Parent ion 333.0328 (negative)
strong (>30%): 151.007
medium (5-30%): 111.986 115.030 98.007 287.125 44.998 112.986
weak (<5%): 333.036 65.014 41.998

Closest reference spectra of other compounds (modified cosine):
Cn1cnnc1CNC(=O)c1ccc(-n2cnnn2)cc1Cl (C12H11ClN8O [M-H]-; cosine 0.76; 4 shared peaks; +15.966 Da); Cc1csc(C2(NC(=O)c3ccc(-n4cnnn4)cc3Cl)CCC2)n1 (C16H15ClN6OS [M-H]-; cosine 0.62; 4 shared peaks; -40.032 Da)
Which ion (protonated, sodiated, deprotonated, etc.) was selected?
[M-H]-
Formula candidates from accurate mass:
C13H11ClN6OS (-0.8 ppm), C13H17Cl2N2O2P (-1.2 ppm), C11H12F5O4P (+2.2 ppm), C10H6N8O6 (-2.9 ppm), C9H12FN6O3PS (-3.7 ppm); 57 CHNOPSFCl formulas within 5 ppm
Best-fit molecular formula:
C13H11ClN6OS
Write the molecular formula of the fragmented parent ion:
C13H10ClN6OS-
Annotated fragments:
98.007 C4H4NS-; 41.998 CNO-
Fingerprint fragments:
41.998 = cyanate
What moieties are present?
amide, benzene ring, thiazole, aryl chloride
Which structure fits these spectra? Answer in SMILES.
Cc1ncc(CNC(=O)c2ccc(-n3cnnn3)cc2Cl)s1
Instrument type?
Orbitrap ID-X
CE:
stepped or merged NCE 20/30/60
